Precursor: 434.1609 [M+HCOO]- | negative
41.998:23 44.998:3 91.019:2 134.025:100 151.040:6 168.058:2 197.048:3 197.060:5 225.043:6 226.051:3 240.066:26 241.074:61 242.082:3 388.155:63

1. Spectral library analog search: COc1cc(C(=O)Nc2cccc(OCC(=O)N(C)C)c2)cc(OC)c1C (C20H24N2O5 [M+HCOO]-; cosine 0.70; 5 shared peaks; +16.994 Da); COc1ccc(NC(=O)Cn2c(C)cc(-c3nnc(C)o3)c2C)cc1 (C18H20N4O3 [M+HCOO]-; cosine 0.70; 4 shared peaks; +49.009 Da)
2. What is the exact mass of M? 389.1627
3. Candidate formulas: C24H23NO4 (0.0 ppm), C16H27N3O6S (+1.6 ppm), C19H23F4NO3 (+3.3 ppm); 48 CHNOPSFCl formulas within 5 ppm
4. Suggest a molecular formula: C24H23NO4
5. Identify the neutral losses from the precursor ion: CH2O2 (formic acid from the adduct) to 388.155
6. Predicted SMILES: CCC(Oc1cccc(NC(=O)c2cccc(OC)c2)c1)C(=O)c1ccccc1
7. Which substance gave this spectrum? N-[3-(1-benzoylpropoxy)phenyl]-3-methoxybenzamide
8. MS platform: Orbitrap ID-X, MSn scans merged into one pseudo-MS2
9. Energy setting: NCE 15/20/40/60 merged
